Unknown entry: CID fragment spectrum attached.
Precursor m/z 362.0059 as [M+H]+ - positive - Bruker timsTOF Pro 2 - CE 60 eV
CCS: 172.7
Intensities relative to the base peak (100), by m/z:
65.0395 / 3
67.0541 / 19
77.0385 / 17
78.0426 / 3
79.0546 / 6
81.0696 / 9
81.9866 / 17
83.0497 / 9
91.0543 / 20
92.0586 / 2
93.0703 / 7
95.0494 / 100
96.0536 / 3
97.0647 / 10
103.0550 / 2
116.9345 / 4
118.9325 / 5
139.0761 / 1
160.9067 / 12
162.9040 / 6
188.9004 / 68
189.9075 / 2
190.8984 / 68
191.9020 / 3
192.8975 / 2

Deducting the [M+H]+ adduct from the precursor gives 362.0059 - 1.0073 = 360.9986 Da.
The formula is C13H16BrNO4S (+0.8 ppm, RDBE 6).
Can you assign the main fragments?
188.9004 C5H2BrOS+, loss of C8H15NO3
160.9067 C4H2BrS+, loss of C9H15NO4
97.0647 C6H9O+, loss of C7H8BrNO3S
95.0494 C6H7O+, loss of C7H10BrNO3S
91.0543 C7H7+, loss of C6H10BrNO4S
81.9866 C4H2S+, loss of C9H15BrNO4
81.0696 C6H9+, loss of C7H8BrNO4S
77.0385 C6H5+, loss of C7H12BrNO4S
67.0541 C5H7+, loss of C8H10BrNO4S
Fragment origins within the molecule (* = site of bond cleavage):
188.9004 *C(=O)c1cc(Br)cs1
160.9067 *c1cc(Br)cs1
97.0647 *C(*)C1CCOCC1
95.0494 *C(*)C1CCOCC1
Assigned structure O=C(NCC(C(=O)O)C1CCOCC1)c1cc(Br)cs1; molecular formula C13H16BrNO4S.
